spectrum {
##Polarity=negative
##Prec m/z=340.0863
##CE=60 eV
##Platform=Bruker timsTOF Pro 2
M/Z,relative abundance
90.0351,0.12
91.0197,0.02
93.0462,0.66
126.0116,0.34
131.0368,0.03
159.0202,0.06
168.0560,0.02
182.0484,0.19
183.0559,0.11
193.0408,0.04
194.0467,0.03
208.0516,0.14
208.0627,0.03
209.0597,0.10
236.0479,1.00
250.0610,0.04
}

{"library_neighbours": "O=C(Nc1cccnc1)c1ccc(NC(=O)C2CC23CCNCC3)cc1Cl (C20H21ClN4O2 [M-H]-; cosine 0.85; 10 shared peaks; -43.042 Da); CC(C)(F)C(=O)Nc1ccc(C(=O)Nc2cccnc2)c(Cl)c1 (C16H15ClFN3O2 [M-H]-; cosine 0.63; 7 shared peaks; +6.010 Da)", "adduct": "[M-H]-", "candidate_formulas": "C18H16ClN3O2 (+1.4 ppm), C12H18ClF2N3O4 (-5.3 ppm), C12H23NO6S2 (-9.1 ppm); 78 CHNOPSFCl formulas within 10 ppm", "formula": "C18H16ClN3O2", "precursor_ion": "C18H15ClN3O2-", "smiles": "c1ncccc1NC(=O)c1ccc(NC(=O)CCCC#C)cc1Cl"}
